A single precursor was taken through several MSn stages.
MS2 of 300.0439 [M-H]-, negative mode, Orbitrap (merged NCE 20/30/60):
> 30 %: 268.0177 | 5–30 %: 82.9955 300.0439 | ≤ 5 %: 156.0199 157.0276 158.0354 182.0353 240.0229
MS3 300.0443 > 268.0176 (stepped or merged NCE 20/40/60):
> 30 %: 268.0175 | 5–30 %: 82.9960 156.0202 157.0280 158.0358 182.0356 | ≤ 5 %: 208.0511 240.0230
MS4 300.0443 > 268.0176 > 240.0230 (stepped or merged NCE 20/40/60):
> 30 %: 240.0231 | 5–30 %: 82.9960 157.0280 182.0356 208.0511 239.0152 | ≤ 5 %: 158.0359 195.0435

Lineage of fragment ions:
C14H10N3O3S- -(CH4O)-> C13H6N3O2S- -(CO)-> C12H6N3OS-
- State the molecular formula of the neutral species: C14H11N3O3S
- Compound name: nocodazole
- Canonical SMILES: COC(=O)Nc1nc2ccc(C(=O)c3cccs3)cc2[nH]1
